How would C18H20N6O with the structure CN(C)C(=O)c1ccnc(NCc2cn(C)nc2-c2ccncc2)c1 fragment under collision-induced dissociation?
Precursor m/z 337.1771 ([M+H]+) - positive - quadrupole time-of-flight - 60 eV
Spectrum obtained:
104.050:50 117.058:68 131.061:50[C8H7N2+] 143.066:38 157.064:100 160.088:47[C9H10N3+] 171.079:46 172.087:93[C10H10N3+]
